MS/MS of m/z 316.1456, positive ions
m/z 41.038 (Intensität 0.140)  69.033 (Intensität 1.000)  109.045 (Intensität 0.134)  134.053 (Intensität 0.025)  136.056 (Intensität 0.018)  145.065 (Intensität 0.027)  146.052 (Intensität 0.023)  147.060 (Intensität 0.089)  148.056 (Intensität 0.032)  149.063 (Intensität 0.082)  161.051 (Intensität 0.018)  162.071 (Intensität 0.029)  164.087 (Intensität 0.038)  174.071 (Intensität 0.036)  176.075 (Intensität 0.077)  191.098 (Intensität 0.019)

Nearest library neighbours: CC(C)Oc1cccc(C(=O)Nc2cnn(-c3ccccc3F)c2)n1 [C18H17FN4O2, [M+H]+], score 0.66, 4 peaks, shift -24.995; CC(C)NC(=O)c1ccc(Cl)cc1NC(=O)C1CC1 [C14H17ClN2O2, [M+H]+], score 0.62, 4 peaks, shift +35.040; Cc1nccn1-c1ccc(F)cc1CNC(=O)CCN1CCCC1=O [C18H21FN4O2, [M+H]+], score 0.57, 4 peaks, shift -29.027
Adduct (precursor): [M+H]+
State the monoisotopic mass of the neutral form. 315.1383
Possible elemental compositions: C17H18FN3O2 (+0.1 ppm), C10H26N3O4PS (+0.5 ppm), C11H24Cl2FN5 (-3.0 ppm), C10H15F2N9O (+5.0 ppm); 19 CHNOPSFCl formulas within 5 ppm
Molecular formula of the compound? C17H18FN3O2
Annotate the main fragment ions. 176.075 C10H9FN2+; 147.060 C10H8F+; 109.045 C7H6F+; 69.033 C4H5O+; 41.038 C3H5+
Which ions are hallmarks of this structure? 109.045 = fluorobenzyl
Hydrogen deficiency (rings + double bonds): 10
SMILES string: Cc1ccc(F)cc1C1(c2noc(CNC(=O)C3CC3)n2)CC1
Instrument: Orbitrap ID-X
Collision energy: NCE 60%
